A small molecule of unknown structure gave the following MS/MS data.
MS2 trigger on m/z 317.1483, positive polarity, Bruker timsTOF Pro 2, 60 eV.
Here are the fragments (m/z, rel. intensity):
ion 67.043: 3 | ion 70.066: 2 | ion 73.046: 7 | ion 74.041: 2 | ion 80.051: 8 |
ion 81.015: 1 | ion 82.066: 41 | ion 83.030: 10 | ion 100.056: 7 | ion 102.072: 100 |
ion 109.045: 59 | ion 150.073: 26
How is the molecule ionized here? [M+H]+
neutral_monoisotopic_mass: 316.1399
Precursor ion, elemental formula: C15H20F3N2O2+
Identify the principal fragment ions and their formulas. 150.073 C6H10F2NO+; 109.045 C4H7F2O+; 102.072 C5H9FN+; 83.030 C2H5F2O+; 82.066 C5H8N+
Fragment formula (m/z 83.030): C2H5F2O+
The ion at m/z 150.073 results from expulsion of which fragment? C9H10FNO
Can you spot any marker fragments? 70.066 = pyrrolinium (proline/pyrrolidine immonium)
Top-ranked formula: C15H19F3N2O2
Index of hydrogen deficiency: 6
Substructures: amide, tertiary amine, benzene ring, pyrrolidine, aryl fluoride
Proposed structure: c1cc(CN(C)C(=O)CN2CCC(OC(F)F)C2)ccc1F
